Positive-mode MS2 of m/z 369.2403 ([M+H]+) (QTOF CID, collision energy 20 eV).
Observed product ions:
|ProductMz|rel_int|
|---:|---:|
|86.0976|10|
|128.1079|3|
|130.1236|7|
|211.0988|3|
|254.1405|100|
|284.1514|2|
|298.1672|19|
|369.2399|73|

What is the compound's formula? C20H28N6O
Annotated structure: CN(CC(O)CN1CCC(c2nccc(-c3cncnc3)n2)CC1)C1CC1
